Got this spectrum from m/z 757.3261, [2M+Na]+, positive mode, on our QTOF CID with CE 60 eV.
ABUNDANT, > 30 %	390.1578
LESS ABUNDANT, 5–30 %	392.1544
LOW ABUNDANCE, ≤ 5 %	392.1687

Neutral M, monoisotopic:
367.1678
Composition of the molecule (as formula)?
C16H25N5O3S
